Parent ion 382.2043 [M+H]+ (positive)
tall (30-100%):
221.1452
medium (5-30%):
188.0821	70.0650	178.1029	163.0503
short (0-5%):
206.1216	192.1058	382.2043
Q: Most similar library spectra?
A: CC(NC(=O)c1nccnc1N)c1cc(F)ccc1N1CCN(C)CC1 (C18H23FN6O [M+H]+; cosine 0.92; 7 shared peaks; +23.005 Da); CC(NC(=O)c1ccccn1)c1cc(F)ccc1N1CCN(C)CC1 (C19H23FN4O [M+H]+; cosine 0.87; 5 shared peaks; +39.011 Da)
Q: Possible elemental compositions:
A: C21H24FN5O (+1.4 ppm), C17H32FNO5S (-3.9 ppm), C15H26F3N5O3 (-4.6 ppm); 26 CHNOPSFCl formulas within 5 ppm
Q: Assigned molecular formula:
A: C21H24FN5O
Q: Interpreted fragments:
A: 221.1452 C13H18FN2+; 206.1216 C12H15FN2+; 188.0821 C10H10N3O+; 178.1029 C11H13FN+; 70.0650 C4H8N+
Q: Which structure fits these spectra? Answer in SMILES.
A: CC(NC(=O)c1cn2ccccc2n1)c1cc(F)ccc1N1CCN(C)CC1
Q: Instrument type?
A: Orbitrap ID-X
Q: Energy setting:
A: 30% (normalized)
